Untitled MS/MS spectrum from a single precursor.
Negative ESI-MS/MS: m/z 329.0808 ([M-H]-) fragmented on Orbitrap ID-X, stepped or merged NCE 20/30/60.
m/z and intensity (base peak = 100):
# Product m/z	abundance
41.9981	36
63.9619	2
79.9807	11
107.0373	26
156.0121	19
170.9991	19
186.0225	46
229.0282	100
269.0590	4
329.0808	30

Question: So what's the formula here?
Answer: C13H18N2O6S
Question: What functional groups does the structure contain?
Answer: carboxylic acid, amide, methoxy, sulfonamide, benzene ring
Question: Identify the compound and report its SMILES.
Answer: COc1ccc(S(=O)(=O)NC(C)(C)CC(=O)O)cc1C(N)=O
